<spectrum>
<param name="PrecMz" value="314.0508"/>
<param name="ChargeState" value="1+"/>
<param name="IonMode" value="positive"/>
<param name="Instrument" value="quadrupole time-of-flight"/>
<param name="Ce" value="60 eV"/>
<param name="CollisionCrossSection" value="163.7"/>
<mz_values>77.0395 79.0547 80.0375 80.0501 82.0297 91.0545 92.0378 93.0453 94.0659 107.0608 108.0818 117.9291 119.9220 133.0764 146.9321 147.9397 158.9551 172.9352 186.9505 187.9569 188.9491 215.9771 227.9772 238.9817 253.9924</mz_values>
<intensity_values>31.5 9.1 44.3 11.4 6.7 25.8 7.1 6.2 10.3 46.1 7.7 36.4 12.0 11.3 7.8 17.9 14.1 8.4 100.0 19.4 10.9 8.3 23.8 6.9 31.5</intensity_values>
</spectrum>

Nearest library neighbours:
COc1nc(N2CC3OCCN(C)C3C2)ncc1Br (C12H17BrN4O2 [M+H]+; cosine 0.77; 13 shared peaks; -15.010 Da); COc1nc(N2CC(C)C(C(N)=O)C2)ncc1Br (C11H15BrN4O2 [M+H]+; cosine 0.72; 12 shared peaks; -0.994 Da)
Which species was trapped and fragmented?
[M+H]+
Monoisotopic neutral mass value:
313.0426
Composition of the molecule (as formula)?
C12H16BrN3O2
What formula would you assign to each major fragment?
253.9924 C9H9BrN3O+, 186.9505 C5H4BrN2O+, 91.0545 C7H7+, 80.0375 C4H4N2+, 77.0395 C6H5+
Which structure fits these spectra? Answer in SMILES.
COc1nc(N2CCC(O)(C3CC3)C2)ncc1Br
